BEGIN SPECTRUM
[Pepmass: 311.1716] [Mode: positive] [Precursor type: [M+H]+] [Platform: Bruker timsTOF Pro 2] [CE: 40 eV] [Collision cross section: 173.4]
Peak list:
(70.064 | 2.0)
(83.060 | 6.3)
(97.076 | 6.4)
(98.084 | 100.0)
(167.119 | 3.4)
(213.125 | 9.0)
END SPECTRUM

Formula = C14H22N4O4
Groups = carboxylic acid, tertiary amine, piperazine
Smiles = CCc1nc(CN2CCN(C3(C(=O)O)CCOC3)CC2)no1
Name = 3-{4-[(5-ethyl-1,2,4-oxadiazol-3-yl)methyl]piperazin-1-yl}oxolane-3-carboxylic acid
